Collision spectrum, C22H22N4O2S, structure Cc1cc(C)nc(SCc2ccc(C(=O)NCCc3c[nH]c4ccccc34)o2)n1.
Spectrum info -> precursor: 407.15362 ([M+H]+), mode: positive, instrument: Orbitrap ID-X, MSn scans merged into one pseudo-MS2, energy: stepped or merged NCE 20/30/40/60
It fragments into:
strong (> 30 %): m/z 140.04942 141.04807 144.08069 167.06034 185.07093 194.09642 267.11295
medium (5–30 %): m/z 81.03339 82.06507 115.05411 124.03920 130.06507 210.09162 250.08625 268.09696 407.15375
